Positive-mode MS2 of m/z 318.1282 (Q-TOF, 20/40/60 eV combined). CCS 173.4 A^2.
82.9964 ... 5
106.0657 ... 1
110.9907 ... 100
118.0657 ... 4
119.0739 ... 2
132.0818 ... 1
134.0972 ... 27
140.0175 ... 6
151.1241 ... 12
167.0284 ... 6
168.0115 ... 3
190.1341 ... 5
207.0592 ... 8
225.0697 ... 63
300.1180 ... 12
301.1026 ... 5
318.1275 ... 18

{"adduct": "[M+H]+", "neutral_mass": "317.1198", "formula": "C16H19N3O2S", "fragments": "300.1180 C16H18N3OS+, 225.0697 C10H13N2O2S+, 207.0592 C10H11N2OS+, 167.0284 C7H7N2OS+, 151.1241 C9H15N2+, 140.0175 C6H6NOS+, 134.0972 C9H12N+, 110.9907 C5H3OS+", "name": "N-[1-(phenylamino)propan-2-yl]-2-[(thiophen-3-yl)formamido]acetamide", "smiles": "CC(CNc1ccccc1)NC(=O)CNC(=O)c1ccsc1"}
